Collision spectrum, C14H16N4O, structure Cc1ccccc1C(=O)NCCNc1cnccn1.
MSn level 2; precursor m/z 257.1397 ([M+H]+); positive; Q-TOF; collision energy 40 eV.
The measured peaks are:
- 65.0392 (0.02)
- 91.0550 (1.00)
- 119.0500 (0.83)
- 122.0725 (0.02)
- 162.0921 (0.06)
